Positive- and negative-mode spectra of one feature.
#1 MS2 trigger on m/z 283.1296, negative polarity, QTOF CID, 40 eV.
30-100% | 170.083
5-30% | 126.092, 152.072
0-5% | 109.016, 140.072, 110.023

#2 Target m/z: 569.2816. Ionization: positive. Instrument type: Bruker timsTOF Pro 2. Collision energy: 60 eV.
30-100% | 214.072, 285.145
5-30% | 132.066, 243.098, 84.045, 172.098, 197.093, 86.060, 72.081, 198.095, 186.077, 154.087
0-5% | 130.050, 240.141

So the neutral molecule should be 284.1369 from 283.1296 as [M-H]-; 284.1372 from 569.2816 as [2M+H]+.
formula: C13H20N2O5
fragments: from the [2M+H]+ precursor, 285.145 C13H21N2O5+, 243.098 C10H15N2O5+, 214.072 C9H12NO5+, 132.066 C5H10NO3+, 84.045 C4H6NO+
smiles: C1COCC(C(=O)O)N1C(=O)C1CC(=O)N(C(C)C)C1
name: 4-[5-oxo-1-(propan-2-yl)pyrrolidine-3-carbonyl]morpholine-3-carboxylic acid
